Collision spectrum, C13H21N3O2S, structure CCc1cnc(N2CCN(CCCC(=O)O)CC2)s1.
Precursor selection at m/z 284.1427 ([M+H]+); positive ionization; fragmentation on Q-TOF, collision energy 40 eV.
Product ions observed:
155.0648 (100)
181.0804 (18)
112.0768 (14)
87.0450 (11)
140.0412 (10)
128.0540 (9)
141.0485 (6)
84.0820 (6)
87.0272 (5)
166.0563 (4)
139.0334 (4)
114.0382 (4)
130.0874 (4)
129.0505 (3)
195.0834 (3)
284.1437 (2)
